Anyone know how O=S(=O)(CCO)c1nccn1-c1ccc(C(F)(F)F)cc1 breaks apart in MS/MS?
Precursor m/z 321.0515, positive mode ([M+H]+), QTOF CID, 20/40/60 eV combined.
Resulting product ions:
• MZ=99.002|INT=3 C3H3N2S+
• MZ=117.058|INT=5
• MZ=145.026|INT=11 C7H4F3+
• MZ=162.025|INT=7
• MZ=166.047|INT=15
• MZ=172.037|INT=14
• MZ=184.038|INT=3
• MZ=185.044|INT=7
• MZ=190.020|INT=4
• MZ=191.042|INT=7
• MZ=200.032|INT=19
• MZ=211.048|INT=4 C10H6F3N2+
• MZ=212.057|INT=3
• MZ=213.064|INT=33 C10H8F3N2+
• MZ=227.043|INT=5
• MZ=231.021|INT=6
• MZ=259.015|INT=18 C10H6F3N2OS+
• MZ=277.026|INT=3 C10H8F3N2O2S+
• MZ=303.042|INT=29 C12H10F3N2O2S+
• MZ=321.052|INT=100 C12H12F3N2O3S+
